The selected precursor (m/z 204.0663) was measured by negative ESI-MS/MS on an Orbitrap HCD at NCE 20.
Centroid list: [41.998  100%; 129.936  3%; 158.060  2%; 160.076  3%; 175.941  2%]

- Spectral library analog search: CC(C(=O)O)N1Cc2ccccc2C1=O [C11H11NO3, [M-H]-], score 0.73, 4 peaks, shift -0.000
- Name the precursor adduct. [M-H]-
- Which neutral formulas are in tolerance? C9H13F2NS (-0.5 ppm), C11H11NO3 (-1.5 ppm), C6H12ClN5O (+2.6 ppm), C5H12N5O2P (+3.5 ppm), C6H11F4NO2 (+4.8 ppm)
- What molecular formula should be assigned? C11H11NO3
- Interpreted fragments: 41.998 CNO-
- The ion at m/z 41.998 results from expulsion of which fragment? C10H10O2
- Which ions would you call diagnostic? 41.998 = cyanate
- Top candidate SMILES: O=C1CC(C(=O)O)(c2ccccc2)CN1
- So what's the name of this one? 5-oxo-3-phenylpyrrolidine-3-carboxylic acid
